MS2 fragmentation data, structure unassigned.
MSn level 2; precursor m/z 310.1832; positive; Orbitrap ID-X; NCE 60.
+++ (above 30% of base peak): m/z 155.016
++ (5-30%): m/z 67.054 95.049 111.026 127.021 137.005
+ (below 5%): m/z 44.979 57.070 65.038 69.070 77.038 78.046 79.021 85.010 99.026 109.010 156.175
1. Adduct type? [M+H]+
2. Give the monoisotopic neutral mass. 309.1763
3. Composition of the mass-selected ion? C17H28NO2S+
4. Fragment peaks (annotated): 155.016 C7H7O2S+; 127.021 C6H7OS+; 67.054 C5H7+
5. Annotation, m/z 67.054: C5H7+
6. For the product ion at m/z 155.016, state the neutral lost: C10H21N
7. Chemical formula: C17H27NO2S
8. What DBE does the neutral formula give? 5
9. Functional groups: carboxylic acid, tertiary amine, thiophene
10. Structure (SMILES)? Cc1sc(C(=O)O)cc1CN1CCCC(C(C)(C)C)CC1
